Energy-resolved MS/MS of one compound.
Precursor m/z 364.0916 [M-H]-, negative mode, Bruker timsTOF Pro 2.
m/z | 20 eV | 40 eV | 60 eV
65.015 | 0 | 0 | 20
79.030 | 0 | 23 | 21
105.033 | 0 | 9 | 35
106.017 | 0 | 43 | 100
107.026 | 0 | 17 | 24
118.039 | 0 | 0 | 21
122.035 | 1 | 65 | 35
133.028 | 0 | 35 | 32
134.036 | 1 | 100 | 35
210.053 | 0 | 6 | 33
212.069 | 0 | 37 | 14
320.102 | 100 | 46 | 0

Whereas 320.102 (C16H13F3N3O-) is the most intense fragment under gentle conditions, 106.017 (C5H2N2O-) prevails under harsh ones.
fragments	320.102 C16H13F3N3O-, 212.069 C11H9F3N-, 210.053 C11H7F3N-, 134.036 C6H4N3O-, 122.035 C5H4N3O-, 118.039 C6H4N3-, 106.017 C5H2N2O-, 79.030 C4H3N2-
formula	C17H14F3N3O3
smiles	O=C(O)c1cnc(C(=O)N2CCC(c3cccc(C(F)(F)F)c3)C2)cn1
